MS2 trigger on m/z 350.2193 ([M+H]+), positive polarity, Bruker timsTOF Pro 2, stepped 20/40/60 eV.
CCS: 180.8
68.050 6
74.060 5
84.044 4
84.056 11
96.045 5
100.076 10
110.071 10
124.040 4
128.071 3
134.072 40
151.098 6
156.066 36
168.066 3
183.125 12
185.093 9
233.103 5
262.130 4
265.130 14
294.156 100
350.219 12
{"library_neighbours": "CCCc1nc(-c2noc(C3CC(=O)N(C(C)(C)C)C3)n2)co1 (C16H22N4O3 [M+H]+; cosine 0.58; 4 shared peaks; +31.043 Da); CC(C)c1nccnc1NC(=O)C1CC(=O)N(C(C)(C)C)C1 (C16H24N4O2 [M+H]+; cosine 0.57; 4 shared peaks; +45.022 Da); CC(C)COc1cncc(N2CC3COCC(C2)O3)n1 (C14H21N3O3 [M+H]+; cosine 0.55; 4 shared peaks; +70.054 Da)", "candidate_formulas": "C17H27N5O3 (+1.8 ppm), C15H32N3O4P (-2.9 ppm), C17H35NO2S2 (+3.2 ppm), C15H24FN9 (-5.3 ppm); 19 CHNOPSFCl formulas within 10 ppm", "formula": "C17H27N5O3", "smiles": "COC1CC(c2nc(C)n[nH]2)N(C(=O)C2CC(=O)N(C(C)(C)C)C2)C1"}
